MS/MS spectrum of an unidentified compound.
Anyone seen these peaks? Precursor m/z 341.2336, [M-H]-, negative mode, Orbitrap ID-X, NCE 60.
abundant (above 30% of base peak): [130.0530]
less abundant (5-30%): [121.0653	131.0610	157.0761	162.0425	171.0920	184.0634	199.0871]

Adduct [M-H]- -> M = 341.2336 + 1.0073 = 342.2409 Da
Of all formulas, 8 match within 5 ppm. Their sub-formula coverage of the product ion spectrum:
C19H34O5 +0.7 ppm, 4%
C13H27FN10 +1.3 ppm, 58%
C10H28F2N10O -2.0 ppm, 22%
C20H30N4O -3.2 ppm, 95%
C12H32ClFN8 -4.0 ppm, 12%
Chosen: C20H30N4O. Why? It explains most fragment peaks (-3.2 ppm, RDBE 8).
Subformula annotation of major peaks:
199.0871 C12H11N2O-, loss of C8H18N2
184.0634 C11H8N2O-, loss of C9H21N2
171.0920 C11H11N2-, loss of C9H18N2O
131.0610 C8H7N2-, loss of C12H22N2O
130.0530 C8H6N2-, loss of C12H23N2O
Our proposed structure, CN(C)CC1CCN(C(=O)C(C)(C)Cc2nc3ccccc3[nH]2)CC1, matches the formula C20H30N4O.
